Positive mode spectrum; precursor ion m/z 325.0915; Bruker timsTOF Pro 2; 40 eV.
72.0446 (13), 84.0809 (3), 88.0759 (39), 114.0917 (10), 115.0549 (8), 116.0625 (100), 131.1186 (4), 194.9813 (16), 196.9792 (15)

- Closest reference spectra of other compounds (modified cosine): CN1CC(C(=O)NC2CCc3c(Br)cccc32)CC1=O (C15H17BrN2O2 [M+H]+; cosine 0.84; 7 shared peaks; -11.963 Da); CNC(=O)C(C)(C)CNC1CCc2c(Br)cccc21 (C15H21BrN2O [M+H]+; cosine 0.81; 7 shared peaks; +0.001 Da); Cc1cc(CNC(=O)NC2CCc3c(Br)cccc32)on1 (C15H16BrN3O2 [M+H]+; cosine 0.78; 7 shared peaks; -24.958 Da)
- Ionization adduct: [M+H]+
- What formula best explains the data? C15H21BrN2O
- How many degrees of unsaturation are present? 6
- Translate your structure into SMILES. CC(CC(=O)N(C)C)NC1CCc2c(Br)cccc21
